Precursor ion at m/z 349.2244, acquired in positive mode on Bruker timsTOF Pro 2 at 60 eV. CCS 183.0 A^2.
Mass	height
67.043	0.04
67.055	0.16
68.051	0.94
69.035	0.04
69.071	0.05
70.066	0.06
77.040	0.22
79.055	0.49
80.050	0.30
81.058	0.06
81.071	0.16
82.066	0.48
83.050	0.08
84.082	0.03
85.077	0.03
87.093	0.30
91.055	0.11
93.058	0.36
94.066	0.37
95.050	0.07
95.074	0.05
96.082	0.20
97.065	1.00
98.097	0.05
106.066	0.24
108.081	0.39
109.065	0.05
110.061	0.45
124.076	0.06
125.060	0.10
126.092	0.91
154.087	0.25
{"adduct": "[M+H]+", "formula": "C18H28N4O3", "fragments": "126.092 C7H12NO+, 97.065 C6H9O+, 68.051 C4H6N+", "groups": "amide; secondary amine; tertiary amine; piperazine; pyrrolidine", "smiles": "Cc1noc(C)c1CN1CCN(C(=O)C23CCOCC2CNC3)CC1", "name": "1-[(3aS,7aS)-octahydropyrano[3,4-c]pyrrole-7a-carbonyl]-4-[(3,5-dimethyl-1,2-oxazol-4-yl)methyl]piperazine"}
